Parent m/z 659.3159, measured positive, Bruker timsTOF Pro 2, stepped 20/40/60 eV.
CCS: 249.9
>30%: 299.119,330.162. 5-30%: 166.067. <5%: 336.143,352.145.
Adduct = [2M+H]+
Formula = C18H20FN3O2
Smiles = CNC(=O)c1ccc(C)c(NC(=O)c2ccc(N(C)C)c(F)c2)c1
